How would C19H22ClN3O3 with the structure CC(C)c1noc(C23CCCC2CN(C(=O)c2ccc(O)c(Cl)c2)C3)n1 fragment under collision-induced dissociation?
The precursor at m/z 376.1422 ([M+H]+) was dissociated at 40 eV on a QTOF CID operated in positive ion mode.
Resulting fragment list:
major (>30%): 154.9900 [C7H4ClO2+] | moderate (5-30%): 110.0968 [C7H12N+],126.9950 [C6H4ClO+],222.1612 [C12H20N3O+] | minor (<5%): 99.0000 [C5H4Cl+]
CCS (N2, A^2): 187.6
